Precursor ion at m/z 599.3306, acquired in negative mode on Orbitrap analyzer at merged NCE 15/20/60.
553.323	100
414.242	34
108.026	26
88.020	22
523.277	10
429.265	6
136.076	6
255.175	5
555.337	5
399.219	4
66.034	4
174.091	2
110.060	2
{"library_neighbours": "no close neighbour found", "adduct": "[M+HCOO]-", "candidate_formulas": "C33H44F2N2O3 (+0.7 ppm), C22H47ClF4N6O3 (-1.9 ppm), C30H51ClN2O3S (+2.7 ppm), C27H46F4N2O5 (-3.4 ppm), C24H49F2N6O2PS (-3.5 ppm); 99 CHNOPSFCl formulas within 5 ppm", "formula": "C33H44F2N2O3", "rdbe": "12", "groups": "amide, ketone, nitrile", "name": "Omaveloxolone", "smiles": "CC1(C)CCC2(NC(=O)C(C)(F)F)CCC3(C)C(C(=O)C=C4C5(C)C=C(C#N)C(=O)C(C)(C)C5CCC43C)C2C1"}
